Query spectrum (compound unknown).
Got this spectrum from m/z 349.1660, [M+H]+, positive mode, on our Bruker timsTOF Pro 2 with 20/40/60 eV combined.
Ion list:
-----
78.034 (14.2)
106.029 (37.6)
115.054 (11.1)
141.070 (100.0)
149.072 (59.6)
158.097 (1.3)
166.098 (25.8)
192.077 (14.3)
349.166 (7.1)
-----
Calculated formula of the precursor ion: C20H21N4O2+. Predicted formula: C20H20N4O2. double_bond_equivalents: 13. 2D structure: O=C(NCCNC(=O)c1cccnc1)NCc1ccc2ccccc2c1.
